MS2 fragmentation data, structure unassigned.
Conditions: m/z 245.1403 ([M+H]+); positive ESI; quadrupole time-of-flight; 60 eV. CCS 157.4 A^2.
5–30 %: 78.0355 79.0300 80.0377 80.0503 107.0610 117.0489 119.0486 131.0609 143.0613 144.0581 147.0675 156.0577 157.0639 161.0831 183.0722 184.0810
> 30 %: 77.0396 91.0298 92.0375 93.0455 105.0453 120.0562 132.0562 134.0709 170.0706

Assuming [M+H]+, subtracting the adduct gives 245.1403 - 1.0073 = 244.1330 Da for the neutral.
Considering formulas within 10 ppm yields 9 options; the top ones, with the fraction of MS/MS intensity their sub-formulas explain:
C10H17FN4O2 -2.2 ppm, 38%
C13H16N4O +2.5 ppm, 80%
C11H21N2O2P -4.3 ppm, 34%
C12H21ClN2O -5.0 ppm, 10%
C7H18F2N4O3 -6.9 ppm, 6%
The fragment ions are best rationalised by C13H16N4O (delta +2.5 ppm, RDBE 8).
My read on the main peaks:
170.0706 C10H8N3+, loss of C3H9NO
156.0577 C9H6N3+, loss of C4H11NO
147.0675 C7H7N4+, loss of C6H10O
134.0709 C7H8N3+, loss of C6H9NO
132.0562 C7H6N3+, loss of C6H11NO
120.0562 C6H6N3+, loss of C7H11NO
80.0503 C5H6N+, loss of C8H11N3O
78.0355 C5H4N+, loss of C8H13N3O
77.0396 C6H5+, loss of C7H12N4O
What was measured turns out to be Cc1cc2c(N3CC(O)C4(CC4)C3)nccn2n1, i.e. C13H16N4O.
